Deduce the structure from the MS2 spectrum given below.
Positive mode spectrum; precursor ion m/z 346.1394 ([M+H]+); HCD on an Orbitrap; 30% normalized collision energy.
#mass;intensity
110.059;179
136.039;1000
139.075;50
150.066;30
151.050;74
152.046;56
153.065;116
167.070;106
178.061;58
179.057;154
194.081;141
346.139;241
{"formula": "C17H19N3O5", "groups": "amide; methoxy; benzene ring; pyridine", "smiles": "COc1cc(OC)c(OC)cc1C=NNC(=O)c1ccc(=O)n(C)c1"}
